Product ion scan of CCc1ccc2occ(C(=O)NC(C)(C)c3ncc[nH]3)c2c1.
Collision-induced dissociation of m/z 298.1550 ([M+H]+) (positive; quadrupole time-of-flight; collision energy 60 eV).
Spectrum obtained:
s (over 30%): m/z 69.0449 109.0765
m (5 to 30%): m/z 91.0546 102.0468 115.0547 130.0419 173.0601
